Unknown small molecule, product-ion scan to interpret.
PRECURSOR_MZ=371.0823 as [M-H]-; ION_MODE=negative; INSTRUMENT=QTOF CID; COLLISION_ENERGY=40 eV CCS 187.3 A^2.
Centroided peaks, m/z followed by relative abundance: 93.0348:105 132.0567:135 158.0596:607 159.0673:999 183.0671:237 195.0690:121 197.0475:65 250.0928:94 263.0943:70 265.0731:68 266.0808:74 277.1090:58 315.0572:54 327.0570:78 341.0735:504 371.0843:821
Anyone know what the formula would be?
C17H16N4O4S
Annotated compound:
N-[3-(4H-1,2,4-triazol-4-yl)phenyl]-3,4-dihydro-2H-1,5-benzodioxepine-7-sulfonamide
Structure, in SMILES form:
O=S(=O)(Nc1cccc(-n2cnnc2)c1)c1ccc2c(c1)OCCCO2
